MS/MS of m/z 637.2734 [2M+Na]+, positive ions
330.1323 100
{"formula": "C16H21NO5", "fragments": "330.1323 C16H21NNaO5+", "instrument": "Bruker timsTOF Pro 2", "collision_energy": "20 eV", "ccs": "228.1"}
